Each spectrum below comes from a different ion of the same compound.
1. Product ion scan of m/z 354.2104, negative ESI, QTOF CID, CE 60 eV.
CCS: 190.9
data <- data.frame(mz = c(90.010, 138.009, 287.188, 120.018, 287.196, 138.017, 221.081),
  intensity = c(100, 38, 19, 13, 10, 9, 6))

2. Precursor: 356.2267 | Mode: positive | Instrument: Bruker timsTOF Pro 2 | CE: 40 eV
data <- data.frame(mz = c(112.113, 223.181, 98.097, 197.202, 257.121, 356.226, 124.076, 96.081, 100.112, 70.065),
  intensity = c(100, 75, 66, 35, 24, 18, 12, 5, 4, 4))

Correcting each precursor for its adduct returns 355.2177 from 354.2104 as [M-H]-, 355.2194 from 356.2267 as [M+H]+.
FORMULA: C17H27F2N5O
FRAGMENTS: from the [M-H]- precursor, 287.188 C16H23N4O-; 138.009 C5HFN3O-; 120.018 C5H2N3O-; 90.010 C4N3-
SMILES: CC1CCN(CC2CCCN(C(=O)Nc3cnn(C(F)F)c3)C2)CC1
